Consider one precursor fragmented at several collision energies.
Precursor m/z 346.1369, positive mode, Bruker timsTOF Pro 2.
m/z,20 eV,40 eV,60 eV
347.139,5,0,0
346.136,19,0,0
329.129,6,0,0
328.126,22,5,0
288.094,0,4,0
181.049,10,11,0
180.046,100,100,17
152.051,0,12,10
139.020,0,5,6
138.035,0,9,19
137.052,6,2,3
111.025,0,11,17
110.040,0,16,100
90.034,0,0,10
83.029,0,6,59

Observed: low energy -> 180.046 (C9H7FNO2+) base peak; high energy -> 110.040 (C6H5FN+) base peak.
adduct	[M+H]+
fragments	328.126 C18H16F2N3O+, 180.046 C9H7FNO2+, 152.051 C8H7FNO+, 138.035 C7H5FNO+, 110.040 C6H5FN+, 90.034 C6H4N+
formula	C18H17F2N3O2
smiles	CC(=O)Nc1ccc(F)c(C(=O)Nc2ccc(F)cc2NC2CC2)c1
name	N-[2-(cyclopropylamino)-4-fluorophenyl]-5-acetamido-2-fluorobenzamide
